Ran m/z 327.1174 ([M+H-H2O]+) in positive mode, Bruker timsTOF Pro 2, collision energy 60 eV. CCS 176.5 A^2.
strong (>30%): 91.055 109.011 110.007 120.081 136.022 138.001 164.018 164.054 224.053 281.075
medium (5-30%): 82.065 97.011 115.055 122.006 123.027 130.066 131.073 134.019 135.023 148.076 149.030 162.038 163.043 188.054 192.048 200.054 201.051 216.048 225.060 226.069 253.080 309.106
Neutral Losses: C3H6O2 (C3H6O2 (methyl acetate or propionic acid)) to 253.080
Formula: C18H20N2O3S
Smiles: c1(Cc2nc(CC(=O)N3CCCCC3C(=O)O)cs2)ccccc1
Name: 1-[2-(2-benzyl-1,3-thiazol-4-yl)acetyl]piperidine-2-carboxylic acid
